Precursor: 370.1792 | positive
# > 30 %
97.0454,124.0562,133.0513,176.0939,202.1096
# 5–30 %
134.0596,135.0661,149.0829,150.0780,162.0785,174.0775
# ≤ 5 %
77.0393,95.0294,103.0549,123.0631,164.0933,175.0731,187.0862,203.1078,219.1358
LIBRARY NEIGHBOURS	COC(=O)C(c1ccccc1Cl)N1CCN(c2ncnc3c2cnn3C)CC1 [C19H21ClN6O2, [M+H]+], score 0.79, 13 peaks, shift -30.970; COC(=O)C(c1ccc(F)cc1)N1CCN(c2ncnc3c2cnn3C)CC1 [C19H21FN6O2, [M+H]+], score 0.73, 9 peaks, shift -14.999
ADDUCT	[M+H]+
FORMULA	C18H20FN7O
FRAGMENTS	219.1358 C10H15N6+, 174.0775 C8H8N5+, 164.0933 C7H10N5+, 135.0661 C6H7N4+, 134.0596 C8H8NO+, 133.0513 C6H5N4+, 124.0562 C7H7FN+, 97.0454 C6H6F+
RDBE	12
SMILES	n1(C)ncc2c(N3CCN(C(C(N)=O)c4ccc(F)cc4)CC3)ncnc21
INSTRUMENT	Bruker timsTOF Pro 2
COLLISION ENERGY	60 eV
CCS	183.8
